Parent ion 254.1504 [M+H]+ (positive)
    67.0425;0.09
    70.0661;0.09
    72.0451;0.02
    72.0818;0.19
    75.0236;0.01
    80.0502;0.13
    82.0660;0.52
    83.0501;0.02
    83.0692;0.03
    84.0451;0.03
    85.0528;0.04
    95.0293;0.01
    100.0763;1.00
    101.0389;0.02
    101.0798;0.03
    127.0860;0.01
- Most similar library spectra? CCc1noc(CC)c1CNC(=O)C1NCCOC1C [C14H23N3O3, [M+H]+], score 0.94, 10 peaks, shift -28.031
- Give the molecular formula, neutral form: C12H19N3O3
- Which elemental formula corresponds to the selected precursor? C12H20N3O3+
- For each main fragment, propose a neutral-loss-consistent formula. 100.0763 C5H10NO+; 85.0528 C4H7NO+; 84.0451 C4H6NO+; 82.0660 C5H8N+; 80.0502 C5H6N+; 72.0818 C4H10N+; 70.0661 C4H8N+; 67.0425 C4H5N+
- Can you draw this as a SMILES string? Cc1cc(CN(C)C(=O)C2NCCOC2C)no1
- Annotated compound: (2R,3S)-N,2-dimethyl-N-[(5-methyl-1,2-oxazol-3-yl)methyl]morpholine-3-carboxamide
- MS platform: Bruker timsTOF Pro 2
- CE: 60 eV
- Collision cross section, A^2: 155.6
